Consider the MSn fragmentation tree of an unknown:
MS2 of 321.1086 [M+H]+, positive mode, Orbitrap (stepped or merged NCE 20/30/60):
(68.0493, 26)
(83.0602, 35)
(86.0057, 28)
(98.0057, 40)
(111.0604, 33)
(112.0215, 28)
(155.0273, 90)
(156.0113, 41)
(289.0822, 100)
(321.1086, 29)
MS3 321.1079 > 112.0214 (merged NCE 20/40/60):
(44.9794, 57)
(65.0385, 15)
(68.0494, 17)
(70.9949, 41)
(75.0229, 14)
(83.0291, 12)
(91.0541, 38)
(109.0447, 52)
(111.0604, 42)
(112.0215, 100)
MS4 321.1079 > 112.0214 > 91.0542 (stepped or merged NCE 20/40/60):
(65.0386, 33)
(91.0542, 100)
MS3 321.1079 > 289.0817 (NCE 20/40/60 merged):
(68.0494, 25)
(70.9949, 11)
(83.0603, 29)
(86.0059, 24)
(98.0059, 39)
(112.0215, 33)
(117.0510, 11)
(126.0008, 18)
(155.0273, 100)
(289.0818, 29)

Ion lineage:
C13H19F2N2O3S+ -(C8H13F2NO3)-> C5H6NS+
C13H19F2N2O3S+ -(CH4O)-> C12H15F2N2O2S+
1. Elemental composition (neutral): C13H18F2N2O3S
2. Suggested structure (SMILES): COCc1ncc(C(=O)NCC2(O)CCC(F)(F)CC2)s1
